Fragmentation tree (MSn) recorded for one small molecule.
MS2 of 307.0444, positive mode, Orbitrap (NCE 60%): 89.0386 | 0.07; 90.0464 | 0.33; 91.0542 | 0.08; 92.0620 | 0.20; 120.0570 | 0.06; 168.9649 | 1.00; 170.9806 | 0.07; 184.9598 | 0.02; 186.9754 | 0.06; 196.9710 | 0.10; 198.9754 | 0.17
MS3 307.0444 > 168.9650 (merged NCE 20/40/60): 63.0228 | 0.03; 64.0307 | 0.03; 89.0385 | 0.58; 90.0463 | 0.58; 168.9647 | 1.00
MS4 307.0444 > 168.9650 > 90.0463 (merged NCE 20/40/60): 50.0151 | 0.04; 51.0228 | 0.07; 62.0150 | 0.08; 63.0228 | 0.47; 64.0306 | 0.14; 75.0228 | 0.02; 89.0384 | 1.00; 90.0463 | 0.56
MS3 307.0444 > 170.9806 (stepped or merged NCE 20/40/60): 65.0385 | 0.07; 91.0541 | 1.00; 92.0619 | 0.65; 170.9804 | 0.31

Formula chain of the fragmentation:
C14H16BrN2O+ -(C7H10N2O)-> C7H6Br+ -(Br)-> C7H6+
C14H16BrN2O+ -(C7H8N2O)-> C7H8Br+
ADDUCT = [M+H]+
FORMULA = C14H15BrN2O
SMILES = c1(OC)ccc(Br)cc1CNCc1ccccn1
